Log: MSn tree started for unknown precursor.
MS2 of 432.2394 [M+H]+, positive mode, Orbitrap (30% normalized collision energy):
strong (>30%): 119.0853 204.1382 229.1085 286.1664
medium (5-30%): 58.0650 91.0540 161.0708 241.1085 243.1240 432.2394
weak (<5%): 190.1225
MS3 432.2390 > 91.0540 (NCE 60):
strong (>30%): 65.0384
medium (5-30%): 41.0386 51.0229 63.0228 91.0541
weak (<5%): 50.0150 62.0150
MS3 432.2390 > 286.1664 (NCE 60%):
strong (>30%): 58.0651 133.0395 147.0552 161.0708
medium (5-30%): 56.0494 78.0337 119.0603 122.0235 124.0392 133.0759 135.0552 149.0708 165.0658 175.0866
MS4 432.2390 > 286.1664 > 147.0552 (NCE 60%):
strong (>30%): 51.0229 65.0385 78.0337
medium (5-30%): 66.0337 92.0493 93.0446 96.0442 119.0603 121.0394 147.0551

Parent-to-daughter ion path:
C25H30N5O2+ -(C18H23N5O2)-> C7H7+
C25H30N5O2+ -(C10H10O)-> C15H20N5O+
1. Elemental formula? C25H29N5O2
2. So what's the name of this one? 1-{4-[3-(3-CYCLOPROPYL-1,2,4-OXADIAZOL-5-YL)PYRIDIN-2-YL]-1,4-DIAZEPAN-1-YL}-2-PHENYLBUTAN-1-ONE
3. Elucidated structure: CCC(C(=O)N1CCCN(c2ncccc2-c2nc(C3CC3)no2)CC1)c1ccccc1
